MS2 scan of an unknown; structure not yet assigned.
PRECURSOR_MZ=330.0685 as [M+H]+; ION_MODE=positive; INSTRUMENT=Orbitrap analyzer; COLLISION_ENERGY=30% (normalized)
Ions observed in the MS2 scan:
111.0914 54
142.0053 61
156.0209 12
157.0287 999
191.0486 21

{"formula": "C13H16ClN3O3S", "smiles": "COc1ccc(NS(=O)(=O)c2cn(C(C)C)cn2)cc1Cl"}
